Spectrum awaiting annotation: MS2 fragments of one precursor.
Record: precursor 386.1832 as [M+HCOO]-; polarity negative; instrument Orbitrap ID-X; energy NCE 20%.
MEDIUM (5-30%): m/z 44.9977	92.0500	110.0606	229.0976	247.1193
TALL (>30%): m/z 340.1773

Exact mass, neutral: 341.1852
Formula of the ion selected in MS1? C19H24N5O4-
Which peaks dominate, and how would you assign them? 340.1773 C18H22N5O2-, 247.1193 C12H15N4O2-, 229.0976 C13H13N2O2-, 110.0606 C6H8NO-, 92.0500 C6H6N-
What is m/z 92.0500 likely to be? C6H6N-
Anyone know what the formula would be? C18H23N5O2
Groups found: amide; urea; benzene ring; piperidine; pyrazole
Structural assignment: CN(C(=O)C1CCCN(C(=O)Nc2ccccc2)C1)c1cnn(C)c1
